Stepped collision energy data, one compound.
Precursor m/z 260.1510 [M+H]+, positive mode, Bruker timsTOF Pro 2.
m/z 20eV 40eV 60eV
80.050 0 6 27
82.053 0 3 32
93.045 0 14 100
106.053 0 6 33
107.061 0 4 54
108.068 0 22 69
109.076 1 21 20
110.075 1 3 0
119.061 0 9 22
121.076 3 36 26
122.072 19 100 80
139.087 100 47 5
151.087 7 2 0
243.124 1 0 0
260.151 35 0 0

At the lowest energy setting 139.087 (C7H11N2O+) is the base peak; at the highest, 93.045 (C5H5N2+) is.
fragments: 139.087 C7H11N2O+; 122.072 C6H8N3+; 121.076 C7H9N2+; 119.061 C7H7N2+; 109.076 C6H9N2+; 108.068 C6H8N2+; 107.061 C6H7N2+; 106.053 C6H6N2+
formula: C13H17N5O
smiles: Cc1ccnc(NCC2CCOC2c2ncc[nH]2)n1
